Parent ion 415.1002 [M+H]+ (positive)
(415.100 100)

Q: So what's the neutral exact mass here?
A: 414.0933
Q: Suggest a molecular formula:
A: C18H18N6O2S2
Q: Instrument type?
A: Orbitrap ID-X
Q: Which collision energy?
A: NCE 20
